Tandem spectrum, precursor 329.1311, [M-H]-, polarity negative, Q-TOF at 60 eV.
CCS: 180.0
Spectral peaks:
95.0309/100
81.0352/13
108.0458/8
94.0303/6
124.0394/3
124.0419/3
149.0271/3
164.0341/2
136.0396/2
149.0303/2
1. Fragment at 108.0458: C6H6NO-
2. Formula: C18H19FN2O3
3. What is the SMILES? c1cc(C2(NC(=O)CNC(=O)c3ccoc3C)CCC2)ccc1F
